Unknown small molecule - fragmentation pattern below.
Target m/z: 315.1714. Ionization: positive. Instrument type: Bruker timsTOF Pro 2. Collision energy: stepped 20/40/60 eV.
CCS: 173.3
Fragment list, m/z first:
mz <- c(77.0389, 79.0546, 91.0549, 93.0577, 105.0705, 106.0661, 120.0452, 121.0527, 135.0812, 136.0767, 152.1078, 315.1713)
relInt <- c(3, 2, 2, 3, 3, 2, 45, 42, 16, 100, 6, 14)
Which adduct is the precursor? [M+H]+
Fragment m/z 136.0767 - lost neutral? C10H13NO2
Give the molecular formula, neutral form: C18H22N2O3
Structure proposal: COc1ccc(CCNC(=O)CNc2ccccc2OC)cc1
